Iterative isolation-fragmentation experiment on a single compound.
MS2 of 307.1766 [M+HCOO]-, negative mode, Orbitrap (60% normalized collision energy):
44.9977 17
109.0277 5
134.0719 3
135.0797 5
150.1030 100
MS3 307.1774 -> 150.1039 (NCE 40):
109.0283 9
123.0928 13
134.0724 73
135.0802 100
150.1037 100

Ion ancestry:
C15H23N4O3- -(C7H11NO3)-> C8H12N3-
{"formula": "C14H22N4O", "smiles": "O=C(Nc1cnc(C(C)(C)C)nc1)NC1CC(C)C1"}
